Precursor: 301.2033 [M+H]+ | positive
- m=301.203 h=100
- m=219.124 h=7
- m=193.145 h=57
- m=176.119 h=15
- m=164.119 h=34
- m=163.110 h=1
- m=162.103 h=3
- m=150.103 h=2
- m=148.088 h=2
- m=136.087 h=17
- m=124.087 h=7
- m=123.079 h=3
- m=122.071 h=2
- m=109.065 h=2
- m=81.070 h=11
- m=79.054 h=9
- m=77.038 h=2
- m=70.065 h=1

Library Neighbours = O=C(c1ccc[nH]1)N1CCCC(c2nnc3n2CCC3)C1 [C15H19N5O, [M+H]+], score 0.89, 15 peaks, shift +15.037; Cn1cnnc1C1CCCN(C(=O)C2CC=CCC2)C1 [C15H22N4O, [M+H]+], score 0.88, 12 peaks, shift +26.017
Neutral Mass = 300.1950
Candidate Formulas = C14H25FN4O2 (-0.4 ppm), C17H24N4O (+3.4 ppm), C11H26F2N4O3 (-4.2 ppm), C17H32S2 (+4.9 ppm); 11 CHNOPSFCl formulas within 10 ppm
Formula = C17H24N4O
Fragments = 219.124 C11H15N4O+; 193.145 C10H17N4+; 176.119 C10H14N3+; 164.119 C9H14N3+; 136.087 C7H10N3+; 124.087 C6H10N3+; 81.070 C6H9+; 79.054 C6H7+
Smiles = O=C(C1CC1C1CC1)N1CCCC(c2nnc3n2CCC3)C1
Name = 1-{[1,1'-bi(cyclopropane)]-2-carbonyl}-3-{5H,6H,7H-pyrrolo[2,1-c][1,2,4]triazol-3-yl}piperidine
Instrument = Bruker timsTOF Pro 2
Collision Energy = stepped 20/40/60 eV
Ccs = 173.1
